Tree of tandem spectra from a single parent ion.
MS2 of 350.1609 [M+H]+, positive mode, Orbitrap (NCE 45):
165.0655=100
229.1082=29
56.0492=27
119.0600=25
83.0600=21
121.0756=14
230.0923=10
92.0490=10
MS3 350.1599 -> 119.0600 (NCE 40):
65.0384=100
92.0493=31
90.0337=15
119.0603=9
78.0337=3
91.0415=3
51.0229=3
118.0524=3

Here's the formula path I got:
C19H20N5O2+ -(C12H13N3O2)-> C7H7N2+
So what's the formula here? C19H19N5O2
Which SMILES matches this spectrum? c1cccc(-n2c(=O)c(NC(=O)c3cc4c(nn3)CCC4)c(C)n2C)c1
